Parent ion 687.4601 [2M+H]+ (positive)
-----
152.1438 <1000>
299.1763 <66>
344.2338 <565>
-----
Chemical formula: C20H29N3O2
Substructures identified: amide, tertiary amine, benzene ring, pyrrolidine
Assigned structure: CN(C)C(=O)c1cccc(NC(=O)CN2CCC3(CCCCC3)C2)c1
Instrument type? Bruker timsTOF Pro 2
Collision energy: 60 eV
Collision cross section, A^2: 271.9
